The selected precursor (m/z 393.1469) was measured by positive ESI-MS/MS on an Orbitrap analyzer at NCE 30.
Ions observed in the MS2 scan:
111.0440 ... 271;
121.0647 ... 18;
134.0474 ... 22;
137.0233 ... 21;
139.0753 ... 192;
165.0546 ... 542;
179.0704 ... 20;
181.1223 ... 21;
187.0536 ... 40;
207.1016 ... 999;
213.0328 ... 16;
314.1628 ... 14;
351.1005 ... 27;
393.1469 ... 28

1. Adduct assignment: [M+H]+
2. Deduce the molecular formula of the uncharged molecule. C19H24N2O5S
3. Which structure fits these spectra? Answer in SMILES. CCCOc1ccc(C(=O)Nc2cccc(NS(C)(=O)=O)c2)cc1OCC
